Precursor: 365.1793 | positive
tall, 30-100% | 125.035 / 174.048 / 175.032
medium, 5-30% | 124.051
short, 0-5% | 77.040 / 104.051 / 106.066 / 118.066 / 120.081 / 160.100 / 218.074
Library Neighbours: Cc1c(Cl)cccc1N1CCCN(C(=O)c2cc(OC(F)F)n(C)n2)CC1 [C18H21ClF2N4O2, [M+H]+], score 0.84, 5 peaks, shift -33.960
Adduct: [M+H]+
Formula: C18H22F2N4O2
Groups: amide, aniline nitrogen, benzene ring, piperazine, pyrazole
Smiles: CCC1CN(c2ccccc2)CCN1C(=O)c1cc(OC(F)F)n(C)n1
Instrument: Bruker timsTOF Pro 2
Collision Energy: 60 eV
Ccs: 187.7
